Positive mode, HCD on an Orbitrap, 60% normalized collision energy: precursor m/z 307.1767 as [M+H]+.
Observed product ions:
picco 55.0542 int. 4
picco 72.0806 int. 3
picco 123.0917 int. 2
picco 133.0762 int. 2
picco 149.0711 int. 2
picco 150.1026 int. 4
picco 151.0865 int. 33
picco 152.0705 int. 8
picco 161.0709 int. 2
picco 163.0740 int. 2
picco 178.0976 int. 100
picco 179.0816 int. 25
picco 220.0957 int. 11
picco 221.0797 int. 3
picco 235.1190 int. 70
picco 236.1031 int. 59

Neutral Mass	306.1692
Precursor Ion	C15H23N4O3+
Fragments	235.1190 C11H15N4O2+, 178.0976 C9H12N3O+, 55.0542 C4H7+
Formula	C15H22N4O3
Groups	alcohol; aniline nitrogen; pyridine; pyrimidine
Smiles	CCc1cnc2c(c1NC(CC)CO)c(=O)n(C)c(=O)n2C
